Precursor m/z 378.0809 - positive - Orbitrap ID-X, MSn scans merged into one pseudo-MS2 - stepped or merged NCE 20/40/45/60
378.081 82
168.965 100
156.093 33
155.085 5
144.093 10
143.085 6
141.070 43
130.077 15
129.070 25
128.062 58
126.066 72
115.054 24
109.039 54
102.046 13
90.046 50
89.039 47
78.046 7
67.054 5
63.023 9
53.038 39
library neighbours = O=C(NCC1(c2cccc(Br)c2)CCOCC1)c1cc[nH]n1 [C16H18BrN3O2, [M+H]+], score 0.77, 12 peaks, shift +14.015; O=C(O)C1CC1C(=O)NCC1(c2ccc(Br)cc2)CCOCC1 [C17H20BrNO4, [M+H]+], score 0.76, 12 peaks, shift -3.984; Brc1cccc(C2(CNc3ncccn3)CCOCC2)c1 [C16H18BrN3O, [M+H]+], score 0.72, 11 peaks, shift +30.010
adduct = [M+H]+
formula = C17H20BrN3O2
smiles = Brc1cccc(C2(CNc3nnc(C4CC4)o3)CCOCC2)c1
